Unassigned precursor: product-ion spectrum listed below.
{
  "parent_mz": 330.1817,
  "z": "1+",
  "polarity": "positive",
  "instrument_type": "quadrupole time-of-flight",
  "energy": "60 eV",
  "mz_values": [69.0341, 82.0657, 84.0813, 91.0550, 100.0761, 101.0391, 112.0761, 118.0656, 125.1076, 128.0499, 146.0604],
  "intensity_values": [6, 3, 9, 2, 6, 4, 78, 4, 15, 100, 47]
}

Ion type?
[M+H]+
PRECURSOR_FORMULA:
C18H24N3O3+
Loss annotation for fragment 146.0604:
C9H16N2O2
Which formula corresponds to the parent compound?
C18H23N3O3
Index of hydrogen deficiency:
9
Can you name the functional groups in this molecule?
amide, lactam, benzene ring
Structure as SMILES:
CN(CCN1CCCC1=O)C(=O)CC1CC(=O)Nc2ccccc21
